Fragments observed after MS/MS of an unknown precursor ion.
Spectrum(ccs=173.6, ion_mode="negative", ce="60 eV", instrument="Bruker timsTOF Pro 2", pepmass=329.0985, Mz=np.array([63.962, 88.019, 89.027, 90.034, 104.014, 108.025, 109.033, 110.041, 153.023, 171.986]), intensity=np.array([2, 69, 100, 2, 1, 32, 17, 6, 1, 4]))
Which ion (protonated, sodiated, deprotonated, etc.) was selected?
[M-H]-
Determine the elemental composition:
C14H19FN2O4S
Propose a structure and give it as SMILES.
CN(C1CCCCC1)S(=O)(=O)Nc1ccc(F)c(C(=O)O)c1
What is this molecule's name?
5-{[cyclohexyl(methyl)sulfamoyl]amino}-2-fluorobenzoic acid
